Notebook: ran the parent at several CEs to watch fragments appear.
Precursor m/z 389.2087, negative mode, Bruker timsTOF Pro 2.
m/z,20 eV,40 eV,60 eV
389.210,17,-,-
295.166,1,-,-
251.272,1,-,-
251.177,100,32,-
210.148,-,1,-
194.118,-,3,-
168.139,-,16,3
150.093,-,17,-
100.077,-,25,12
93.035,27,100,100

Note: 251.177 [C14H23N2O2-] is the top peak at low CE, replaced by 93.035 [C6H5O-] once the energy is high.
Precursor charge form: [M-H]-. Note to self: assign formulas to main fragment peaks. 251.177 C14H23N2O2-; 168.139 C10H18NO-; 150.093 C9H12NO-; 100.077 C5H10NO-; 93.035 C6H5O-. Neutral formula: C21H30N2O5. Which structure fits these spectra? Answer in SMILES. CC(C)(C)C(=O)N1CCC(C(=O)NC(C)(COc2ccccc2)C(=O)O)CC1.
